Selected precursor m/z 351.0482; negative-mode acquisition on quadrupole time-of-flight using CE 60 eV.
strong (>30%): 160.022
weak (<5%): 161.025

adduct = [M-H]-
formula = C15H16N2O4S2
groups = carboxylic acid; sulfonamide; benzene ring; piperidine; thiazole
smiles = O=C(O)C1CCCCN1S(=O)(=O)c1csc(-c2ccccc2)n1
name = 1-[(2-phenyl-1,3-thiazol-4-yl)sulfonyl]piperidine-2-carboxylic acid
